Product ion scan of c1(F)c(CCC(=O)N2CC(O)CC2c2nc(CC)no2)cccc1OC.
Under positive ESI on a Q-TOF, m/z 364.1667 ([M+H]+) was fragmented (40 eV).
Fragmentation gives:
mz_values = np.array([68.050, 86.061, 99.056, 103.055, 109.045, 121.045, 138.048, 139.056, 153.071])
intensity_values = np.array([12, 100, 3, 5, 3, 3, 11, 25, 86])
Collision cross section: 174.5
